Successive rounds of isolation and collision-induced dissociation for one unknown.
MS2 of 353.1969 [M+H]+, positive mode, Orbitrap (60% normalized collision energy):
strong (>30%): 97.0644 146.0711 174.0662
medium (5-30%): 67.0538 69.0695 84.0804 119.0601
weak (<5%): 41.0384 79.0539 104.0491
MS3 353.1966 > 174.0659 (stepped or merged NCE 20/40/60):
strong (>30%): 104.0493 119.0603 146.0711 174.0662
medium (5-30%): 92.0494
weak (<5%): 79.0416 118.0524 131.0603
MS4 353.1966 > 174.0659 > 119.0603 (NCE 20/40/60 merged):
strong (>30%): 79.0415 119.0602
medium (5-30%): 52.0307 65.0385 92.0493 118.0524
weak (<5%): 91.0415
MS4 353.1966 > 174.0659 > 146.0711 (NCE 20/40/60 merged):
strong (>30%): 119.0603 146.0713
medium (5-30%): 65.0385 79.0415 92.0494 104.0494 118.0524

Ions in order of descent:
C20H25N4O2+ -(C11H17NO)-> C9H8N3O+ -(C2HNO)-> C7H7N2+
C20H25N4O2+ -(C11H17NO)-> C9H8N3O+ -(CO)-> C8H8N3+
formula	C20H24N4O2
name	2-{[1-(2,2-dimethylcyclopropanecarbonyl)piperidin-4-yl]oxy}-5-(pyridin-4-yl)pyrimidine
smiles	CC1(C)CC1C(=O)N1CCC(Oc2ncc(-c3ccncc3)cn2)CC1
